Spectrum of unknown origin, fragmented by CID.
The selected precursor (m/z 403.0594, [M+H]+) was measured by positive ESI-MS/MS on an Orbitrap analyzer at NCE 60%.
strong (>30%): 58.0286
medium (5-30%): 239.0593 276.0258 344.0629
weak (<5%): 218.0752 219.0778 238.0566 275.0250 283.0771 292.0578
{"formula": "C16H16F2N2O4S2", "class": "Benzene and substituted derivatives / Benzenesulfonamides", "groups": "amide; sulfonamide; thioether; benzene ring; aryl fluoride", "name": "PEPA", "smiles": "NC(=O)COc1c(F)cc(SCCNS(=O)(=O)c2ccccc2)cc1F"}
